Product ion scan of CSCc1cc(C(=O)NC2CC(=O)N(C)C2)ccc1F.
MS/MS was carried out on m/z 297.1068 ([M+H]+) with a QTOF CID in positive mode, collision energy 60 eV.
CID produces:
70.0650 23 C4H8N+
98.0601 100 C5H8NO+
104.0506 5
107.0295 11 C7H4F+
108.0371 23 C7H5F+
136.0321 6 C8H5FO+
CCS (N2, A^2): 174.8
